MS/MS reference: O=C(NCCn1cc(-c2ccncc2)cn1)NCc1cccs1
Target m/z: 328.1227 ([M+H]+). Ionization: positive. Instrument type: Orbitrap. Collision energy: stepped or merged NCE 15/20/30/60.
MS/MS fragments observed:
328.1225 , 100 = C16H18N5OS+ | 146.0709 , 71 = C8H8N3+ | 97.0102 , 32 = C5H5S+ | 215.0926 , 17 = C11H11N4O+ | 183.0585 , 8 = C8H11N2OS+ | 158.0709 , 5 = C9H8N3+ | 118.0647 , 4 | 91.0538 , 3 | 117.0569 , 3 | 189.1132 , 2 = C10H13N4+
